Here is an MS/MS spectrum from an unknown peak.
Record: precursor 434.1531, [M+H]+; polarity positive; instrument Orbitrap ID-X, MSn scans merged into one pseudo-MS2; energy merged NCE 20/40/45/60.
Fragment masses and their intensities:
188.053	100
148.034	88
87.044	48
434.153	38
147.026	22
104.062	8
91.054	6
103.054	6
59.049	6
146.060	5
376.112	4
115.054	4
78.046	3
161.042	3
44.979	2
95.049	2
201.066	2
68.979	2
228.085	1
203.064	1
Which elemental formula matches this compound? C24H23N3O3S. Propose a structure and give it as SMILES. Cc1ccc(-c2csc(Cn3nc(CC4OCCCO4)c4ccccc4c3=O)n2)cc1. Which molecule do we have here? PHT-7.3.
